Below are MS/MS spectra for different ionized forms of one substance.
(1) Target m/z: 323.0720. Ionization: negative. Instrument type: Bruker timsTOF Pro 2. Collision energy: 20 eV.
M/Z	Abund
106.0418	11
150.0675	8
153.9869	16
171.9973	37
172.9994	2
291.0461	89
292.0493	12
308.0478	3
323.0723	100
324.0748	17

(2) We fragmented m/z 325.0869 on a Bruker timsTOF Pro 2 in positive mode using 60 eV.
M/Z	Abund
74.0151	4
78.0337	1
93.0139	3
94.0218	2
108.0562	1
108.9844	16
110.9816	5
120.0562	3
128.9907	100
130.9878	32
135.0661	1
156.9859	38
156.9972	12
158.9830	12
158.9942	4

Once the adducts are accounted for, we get 324.0793 from 323.0720 as [M-H]-, 324.0796 from 325.0869 as [M+H]+.
Formula: C14H14ClFN4O2
Fragments: from the [M+H]+ precursor, 156.9859 C7H3ClFO+, 128.9907 C6H3ClF+, 120.0562 C6H6N3+, 108.9844 C6H2Cl+
Smiles: COC1CC(c2ncn[nH]2)N(C(=O)c2ccc(F)c(Cl)c2)C1
